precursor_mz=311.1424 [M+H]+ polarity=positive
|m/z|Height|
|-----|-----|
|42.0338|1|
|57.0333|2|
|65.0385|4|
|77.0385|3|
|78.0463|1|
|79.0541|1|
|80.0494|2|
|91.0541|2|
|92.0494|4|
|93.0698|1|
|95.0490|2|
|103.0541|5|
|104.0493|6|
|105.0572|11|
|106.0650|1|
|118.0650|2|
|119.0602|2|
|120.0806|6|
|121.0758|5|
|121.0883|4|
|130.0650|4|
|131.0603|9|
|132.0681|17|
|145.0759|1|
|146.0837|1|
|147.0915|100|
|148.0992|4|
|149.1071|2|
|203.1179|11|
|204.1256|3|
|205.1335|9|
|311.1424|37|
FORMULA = C15H22N2O3S
SMILES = CCC(=O)N1CCCc2cc(NS(=O)(=O)C(C)C)ccc21
INSTRUMENT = Orbitrap ID-X, MSn scans merged into one pseudo-MS2
COLLISION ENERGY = NCE 20/30/40/60 merged
